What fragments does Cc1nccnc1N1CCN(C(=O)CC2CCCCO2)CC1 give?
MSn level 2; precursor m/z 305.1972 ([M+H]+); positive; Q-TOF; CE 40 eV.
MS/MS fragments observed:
    136.0874 = 100 C7H10N3+
    179.1295 = 48 C9H15N4+
    85.0655 = 32 C5H9O+
    81.0705 = 9 C6H9+
    79.0551 = 5 C6H7+
    109.0767 = 4 C6H9N2+
    162.1033 = 3 C9H12N3+
    205.1087 = 3 C10H13N4O+
    93.0456 = 3 C5H5N2+
    177.1144 = 3 C9H13N4+
    163.0997 = 3 C8H11N4+
    85.0291 = 2 C4H5O2+
    67.0552 = 2 C5H7+
    127.0759 = 2 C7H11O2+
Collision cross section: 176.6
